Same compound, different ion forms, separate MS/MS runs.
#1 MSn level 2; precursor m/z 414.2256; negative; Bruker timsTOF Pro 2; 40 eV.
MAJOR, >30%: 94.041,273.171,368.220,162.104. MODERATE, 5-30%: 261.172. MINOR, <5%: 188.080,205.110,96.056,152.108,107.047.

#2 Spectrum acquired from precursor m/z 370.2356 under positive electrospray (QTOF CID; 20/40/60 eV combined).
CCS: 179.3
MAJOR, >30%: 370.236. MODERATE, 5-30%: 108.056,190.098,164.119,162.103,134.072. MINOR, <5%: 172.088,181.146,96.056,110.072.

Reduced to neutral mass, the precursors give 369.2274 from 414.2256 as [M+HCOO]-; 369.2283 from 370.2356 as [M+H]+.
formula: C19H27N7O
fragments: from the [M+HCOO]- precursor, 368.220 C19H26N7O-, 273.171 C15H21N4O-, 261.172 C14H21N4O-, 162.104 C9H12N3-, 94.041 C4H4N3-
smiles: Cn1nccc1N1CCCC(NC(=O)C2CCN(c3cnccn3)CC2)C1
name: N-[1-(1-methyl-1H-pyrazol-5-yl)piperidin-3-yl]-1-(pyrazin-2-yl)piperidine-4-carboxamide
